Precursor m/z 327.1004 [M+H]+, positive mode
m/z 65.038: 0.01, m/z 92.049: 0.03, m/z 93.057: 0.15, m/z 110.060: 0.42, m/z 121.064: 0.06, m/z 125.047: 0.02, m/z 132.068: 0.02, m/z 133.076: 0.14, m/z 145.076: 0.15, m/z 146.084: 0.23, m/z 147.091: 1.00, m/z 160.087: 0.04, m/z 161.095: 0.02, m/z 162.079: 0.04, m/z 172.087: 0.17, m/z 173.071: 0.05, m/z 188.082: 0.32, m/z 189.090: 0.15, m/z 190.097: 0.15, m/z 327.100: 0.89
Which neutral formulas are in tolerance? C17H15ClN4O (-1.0 ppm), C11H16F2N2O7 (+1.7 ppm), C14H21ClF2O2S (+3.8 ppm), C13H21F2O3PS (+4.3 ppm); 35 CHNOPSFCl formulas within 5 ppm. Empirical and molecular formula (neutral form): C17H15ClN4O. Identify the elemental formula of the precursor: C17H16ClN4O+. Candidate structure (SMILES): Cc1ccn2c(C(=O)NN=Cc3ccc(Cl)cc3)c(C)nc2c1. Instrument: Orbitrap ID-X. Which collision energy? NCE 20/45/60 merged.
